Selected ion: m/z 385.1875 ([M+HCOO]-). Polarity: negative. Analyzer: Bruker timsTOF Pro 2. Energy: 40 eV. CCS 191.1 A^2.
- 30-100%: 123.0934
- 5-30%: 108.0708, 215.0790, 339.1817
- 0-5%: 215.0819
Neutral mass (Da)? 340.1899. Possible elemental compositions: C19H24N4O2 (-1.8 ppm), C7H21F5N10 (+6.5 ppm), C14H30ClFN4S (+8.6 ppm), C22H28OS (+9.4 ppm); 36 CHNOPSFCl formulas within 10 ppm. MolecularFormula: C19H24N4O2. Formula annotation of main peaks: 339.1817 C19H23N4O2-; 215.0819 C12H11N2O2-; 123.0934 C7H11N2-; 108.0708 C6H8N2-. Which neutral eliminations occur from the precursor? CH2O2 (formic acid from the adduct) to 339.1817. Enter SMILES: O=C(NCc1ccc(C(=O)NC2CC2)cc1)c1c(C)n[nH]c1C(C)C.
